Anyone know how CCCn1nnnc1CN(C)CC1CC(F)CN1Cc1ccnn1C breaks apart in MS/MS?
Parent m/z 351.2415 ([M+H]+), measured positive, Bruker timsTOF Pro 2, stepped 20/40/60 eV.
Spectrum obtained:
strong (>30%): 95.061 196.125 239.167
medium (5-30%): 351.243 102.072 145.114 152.119
weak (<5%): 207.136 219.161 182.109 143.098 116.087
